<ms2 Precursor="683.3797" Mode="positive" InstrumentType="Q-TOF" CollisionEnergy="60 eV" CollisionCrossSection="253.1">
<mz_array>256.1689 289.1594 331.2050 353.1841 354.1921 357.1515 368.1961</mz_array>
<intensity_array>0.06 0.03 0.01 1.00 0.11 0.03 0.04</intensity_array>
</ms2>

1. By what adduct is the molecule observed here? [2M+Na]+
2. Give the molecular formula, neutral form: C19H26N2O3
3. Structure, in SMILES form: COC(=O)NCc1ccc(NC(=O)C2C(C=C(C)C)C2(C)C)cc1
